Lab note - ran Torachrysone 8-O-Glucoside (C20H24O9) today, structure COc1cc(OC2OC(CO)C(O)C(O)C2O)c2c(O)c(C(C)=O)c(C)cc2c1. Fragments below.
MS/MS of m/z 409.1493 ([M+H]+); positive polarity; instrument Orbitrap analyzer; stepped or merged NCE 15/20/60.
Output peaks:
247.0966:1.00 "C14H15O4+",229.0863:0.25 "C14H13O3+",201.0912:0.18 "C13H13O2+",
214.0629:0.11 "C13H10O3+",205.0861:0.07 "C12H13O3+",85.0281:0.06 "C4H5O2+",
43.0178:0.04 "C2H3O+",198.0678:0.04 "C13H10O2+"
